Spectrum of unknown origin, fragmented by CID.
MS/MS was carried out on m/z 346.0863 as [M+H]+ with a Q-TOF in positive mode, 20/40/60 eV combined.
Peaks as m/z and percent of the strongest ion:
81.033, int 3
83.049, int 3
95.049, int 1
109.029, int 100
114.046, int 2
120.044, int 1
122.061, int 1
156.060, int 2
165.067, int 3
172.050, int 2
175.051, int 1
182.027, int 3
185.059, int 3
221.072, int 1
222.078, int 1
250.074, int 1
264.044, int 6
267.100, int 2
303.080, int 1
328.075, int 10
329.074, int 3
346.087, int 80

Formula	C16H15N3O4S
Smiles	Cc1ccoc1C(=O)Nc1cnn(-c2ccccc2S(C)(=O)=O)c1
